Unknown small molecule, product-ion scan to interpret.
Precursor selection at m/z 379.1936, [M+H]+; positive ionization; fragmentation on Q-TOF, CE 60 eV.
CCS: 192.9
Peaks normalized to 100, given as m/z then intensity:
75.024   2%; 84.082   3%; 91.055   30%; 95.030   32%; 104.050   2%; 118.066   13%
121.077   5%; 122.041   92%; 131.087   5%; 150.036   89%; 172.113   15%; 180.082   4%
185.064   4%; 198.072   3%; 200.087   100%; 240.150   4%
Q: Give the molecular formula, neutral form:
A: C22H23FN4O
Q: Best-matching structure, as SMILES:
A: C(C(=O)Nc1ccc(F)cc1)(c1ccccc1)N1CCC(n2cccn2)CC1
